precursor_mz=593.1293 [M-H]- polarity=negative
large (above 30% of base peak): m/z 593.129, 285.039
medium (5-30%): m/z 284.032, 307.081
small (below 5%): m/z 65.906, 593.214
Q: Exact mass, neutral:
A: 594.1373
Q: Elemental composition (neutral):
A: C30H26O13
Q: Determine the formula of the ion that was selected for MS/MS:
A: C30H25O13-
Q: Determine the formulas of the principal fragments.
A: 307.081 C15H15O7-; 285.039 C15H9O6-; 284.032 C15H8O6-
Q: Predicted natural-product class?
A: Shikimates and Phenylpropanoids > Flavonoids
Q: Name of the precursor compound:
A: Tiliroside
Q: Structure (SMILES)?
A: O=C(C=Cc1ccc(O)cc1)OCC1OC(Oc2c(-c3ccc(O)cc3)oc3cc(O)cc(O)c3c2=O)C(O)C(O)C1O
Q: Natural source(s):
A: Quercus ilex, Phlomoides spectabilis, among others
Q: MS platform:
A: Orbitrap ID-X
Q: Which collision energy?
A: NCE 20
